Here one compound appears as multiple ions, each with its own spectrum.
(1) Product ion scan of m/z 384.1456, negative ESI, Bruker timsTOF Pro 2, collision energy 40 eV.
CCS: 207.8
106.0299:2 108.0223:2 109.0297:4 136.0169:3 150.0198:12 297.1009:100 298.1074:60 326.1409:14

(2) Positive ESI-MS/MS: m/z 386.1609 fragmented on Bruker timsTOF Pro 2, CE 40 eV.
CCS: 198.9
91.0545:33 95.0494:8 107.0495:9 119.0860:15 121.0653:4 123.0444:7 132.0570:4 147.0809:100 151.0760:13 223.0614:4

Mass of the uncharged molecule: 385.1529 from 384.1456 as [M-H]-, 385.1536 from 386.1609 as [M+H]+.
{"formula": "C21H23NO6", "fragments": "from the [M+H]+ precursor, 151.0760 C9H11O2+, 147.0809 C10H11O+, 119.0860 C9H11+, 107.0495 C7H7O+, 91.0545 C7H7+", "smiles": "CCOc1cc(C(=O)NC2CCCOc3ccccc32)ccc1OCC(=O)O", "name": "2-{2-ethoxy-4-[(2,3,4,5-tetrahydro-1-benzoxepin-5-yl)carbamoyl]phenoxy}acetic acid"}
